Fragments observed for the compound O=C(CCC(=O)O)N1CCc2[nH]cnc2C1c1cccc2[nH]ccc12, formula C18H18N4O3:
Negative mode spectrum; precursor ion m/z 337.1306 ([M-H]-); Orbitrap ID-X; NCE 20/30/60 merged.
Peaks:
MZ  Relative  assignment
41.9980  22  CNO-
98.0238  78
116.0343  100
220.0863  59
237.1131  23
319.1173  31
